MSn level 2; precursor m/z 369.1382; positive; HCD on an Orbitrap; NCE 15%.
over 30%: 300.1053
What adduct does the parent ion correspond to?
[M+H]+
Formula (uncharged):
C19H20N4O2S
What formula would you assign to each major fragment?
300.1053 C17H18NO2S+
Deduced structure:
O=S(=O)(Nc1ccc(Cn2cncn2)cc1)c1ccc2c(c1)CCCC2
Putative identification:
N-{4-[(1H-1,2,4-TRIAZOL-1-YL)METHYL]PHENYL}-5,6,7,8-TETRAHYDRONAPHTHALENE-2-SULFONAMIDE
